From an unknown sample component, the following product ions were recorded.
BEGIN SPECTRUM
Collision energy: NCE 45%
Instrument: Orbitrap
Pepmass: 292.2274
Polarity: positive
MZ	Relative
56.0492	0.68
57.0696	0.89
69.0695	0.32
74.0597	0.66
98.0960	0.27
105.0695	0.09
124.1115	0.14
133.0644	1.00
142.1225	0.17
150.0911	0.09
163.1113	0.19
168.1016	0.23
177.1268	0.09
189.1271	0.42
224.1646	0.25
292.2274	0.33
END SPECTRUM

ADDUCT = [M+H]+
FORMULA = C18H29NO2
SMILES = CC(C)(C)c1ccc(OCC(O)CNC2CCCC2)cc1
NAME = 1-(4-tert-butylphenoxy)-3-(cyclopentylamino)propan-2-ol
